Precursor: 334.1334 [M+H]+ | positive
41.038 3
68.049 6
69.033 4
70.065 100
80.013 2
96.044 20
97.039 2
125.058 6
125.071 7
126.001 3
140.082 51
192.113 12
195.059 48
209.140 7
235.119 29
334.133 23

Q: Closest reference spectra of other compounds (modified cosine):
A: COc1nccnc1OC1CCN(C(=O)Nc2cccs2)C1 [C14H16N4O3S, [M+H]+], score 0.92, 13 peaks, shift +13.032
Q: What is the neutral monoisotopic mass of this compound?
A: 333.1259
Q: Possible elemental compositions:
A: C15H25ClNO3P (+0.2 ppm), C13H13F2N9 (-0.2 ppm), C15H19N5O2S (+0.5 ppm), C13H21FN3O4P (+2.3 ppm); 30 CHNOPSFCl formulas within 5 ppm
Q: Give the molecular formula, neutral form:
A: C15H19N5O2S
Q: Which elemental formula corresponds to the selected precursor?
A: C15H20N5O2S+
Q: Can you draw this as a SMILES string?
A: CN(C)c1ccc(OC2CCN(C(=O)Nc3cccs3)C2)nn1
Q: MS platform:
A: Orbitrap ID-X
Q: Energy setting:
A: NCE 20/30/60 merged
